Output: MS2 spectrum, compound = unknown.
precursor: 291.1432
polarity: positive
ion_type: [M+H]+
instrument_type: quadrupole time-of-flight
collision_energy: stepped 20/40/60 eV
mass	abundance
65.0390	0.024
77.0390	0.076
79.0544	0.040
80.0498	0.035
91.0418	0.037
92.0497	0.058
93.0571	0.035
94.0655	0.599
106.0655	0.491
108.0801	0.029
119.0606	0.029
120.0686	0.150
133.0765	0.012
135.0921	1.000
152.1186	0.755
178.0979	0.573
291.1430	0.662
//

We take [M+H]+, so the intact neutral weighs 291.1432 - 1.0073 = 290.1359 Da.
Formula: C12H17F3N4O, +1.6 ppm, RDBE 5 (one of 21 candidates at 10 ppm).
Interpreting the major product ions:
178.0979 C9H12N3O+, loss of C3H6F3N
152.1186 C8H14N3+, loss of C4H4F3NO
135.0921 C8H11N2+, loss of C4H7F3N2O
120.0686 C7H8N2+, loss of C5H10F3N2O
106.0655 C7H8N+, loss of C5H10F3N3O
94.0655 C6H8N+, loss of C6H10F3N3O
92.0497 C6H6N+, loss of C6H12F3N3O
80.0498 C5H6N+, loss of C7H12F3N3O
77.0390 C6H5+, loss of C6H13F3N4O
Pieces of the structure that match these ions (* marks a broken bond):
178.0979 *C(=O)NCc1cccc(N(C)C)n1
152.1186 *NCc1cccc(N(C)C)n1
135.0921 *Cc1cccc(N(C)C)n1
120.0686 *c1cccc(N(C)C)n1
What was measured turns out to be N(CCC(F)(F)F)C(=O)NCc1cccc(N(C)C)n1, i.e. C12H17F3N4O.
